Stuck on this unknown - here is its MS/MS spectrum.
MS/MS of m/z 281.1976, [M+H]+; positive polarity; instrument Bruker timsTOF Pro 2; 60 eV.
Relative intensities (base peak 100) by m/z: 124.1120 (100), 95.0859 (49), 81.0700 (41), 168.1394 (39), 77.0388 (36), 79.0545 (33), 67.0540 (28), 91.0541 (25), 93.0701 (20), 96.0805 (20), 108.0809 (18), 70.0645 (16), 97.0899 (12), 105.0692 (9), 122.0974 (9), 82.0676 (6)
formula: C14H24N4O2
smiles: CC1N(Cc2nc(N(C)C)no2)CCC12CCOCC2
